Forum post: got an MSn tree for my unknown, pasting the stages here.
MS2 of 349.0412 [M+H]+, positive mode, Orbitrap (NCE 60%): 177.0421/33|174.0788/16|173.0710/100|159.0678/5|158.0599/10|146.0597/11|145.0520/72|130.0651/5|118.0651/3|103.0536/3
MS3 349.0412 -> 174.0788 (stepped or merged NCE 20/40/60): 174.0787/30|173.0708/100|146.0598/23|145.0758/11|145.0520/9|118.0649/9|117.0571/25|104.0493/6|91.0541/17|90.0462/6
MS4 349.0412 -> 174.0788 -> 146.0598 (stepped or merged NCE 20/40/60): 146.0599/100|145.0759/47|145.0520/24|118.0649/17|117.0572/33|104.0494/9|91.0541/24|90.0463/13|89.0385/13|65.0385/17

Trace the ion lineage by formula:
C16H14ClN2O3S+ -(C6H4ClO2S)-> C10H10N2O+ -(CH2N)-> C9H8NO+
From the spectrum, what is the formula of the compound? C16H13ClN2O3S. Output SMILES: O=S(=O)(NCc1cncc(-c2ccco2)c1)c1ccccc1Cl.
